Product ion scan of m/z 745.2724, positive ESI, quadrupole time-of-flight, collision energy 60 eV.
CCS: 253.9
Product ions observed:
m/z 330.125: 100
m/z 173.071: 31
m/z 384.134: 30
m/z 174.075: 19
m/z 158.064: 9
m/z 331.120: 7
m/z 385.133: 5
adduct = [2M+Na]+
formula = C21H19N3O3
precursor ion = C42H38N6NaO6+
smiles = COCCN(C(=O)c1cc(-c2ccc(C)cc2)no1)c1ccc(C#N)cc1
